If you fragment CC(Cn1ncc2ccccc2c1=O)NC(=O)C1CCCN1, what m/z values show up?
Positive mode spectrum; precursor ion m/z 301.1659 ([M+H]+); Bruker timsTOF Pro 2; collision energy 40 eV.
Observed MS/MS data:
70.0660  0.09 / 147.0563  0.05 / 159.0558  0.06 / 187.0870  1.00
